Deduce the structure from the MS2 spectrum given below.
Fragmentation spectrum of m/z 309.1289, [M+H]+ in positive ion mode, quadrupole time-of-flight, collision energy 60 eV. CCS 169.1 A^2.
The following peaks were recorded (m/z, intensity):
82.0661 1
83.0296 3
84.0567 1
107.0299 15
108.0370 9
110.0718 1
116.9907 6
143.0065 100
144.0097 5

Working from [M+H]+: M = 309.1289 - 1.0073 = 308.1216 Da.
Within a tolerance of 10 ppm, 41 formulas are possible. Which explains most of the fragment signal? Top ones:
C11H19F2N4O2P +0.8 ppm, 96%
C10H15F3N6O2 +2.5 ppm, 96%
C15H18ClFN4 +4.0 ppm, 96%
C10H18F2N6OS -4.7 ppm, 96%
C13H14F2N6O +6.2 ppm, 92%
C15H18ClFN4 or C10H15F3N6O2? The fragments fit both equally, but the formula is C15H18ClFN4 (+4.0 ppm, RDBE 8).
Working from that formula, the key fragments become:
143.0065 C7H5ClF+, loss of C8H14N4
108.0370 C7H5F+, loss of C8H14ClN4
107.0299 C7H4F+, loss of C8H15ClN4
Substructure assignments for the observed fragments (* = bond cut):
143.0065 *Cc1ccc(Cl)cc1F
108.0370 *Cc1ccc(*)cc1F
107.0299 *Cc1ccc(*)cc1F
Correct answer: Cn1cnnc1C1CCN(Cc2ccc(Cl)cc2F)CC1 with formula C15H18ClFN4
